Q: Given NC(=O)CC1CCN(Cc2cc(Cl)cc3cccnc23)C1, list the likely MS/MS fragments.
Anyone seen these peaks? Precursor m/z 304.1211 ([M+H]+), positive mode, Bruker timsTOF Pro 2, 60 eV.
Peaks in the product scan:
# S (> 30 %)
141.058 [C10H7N+], 176.027 [C10H7ClN+]
# M (5–30 %)
114.047, 140.050 [C10H6N+]
# W (≤ 5 %)
149.016, 150.012
Ion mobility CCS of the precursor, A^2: 166.3
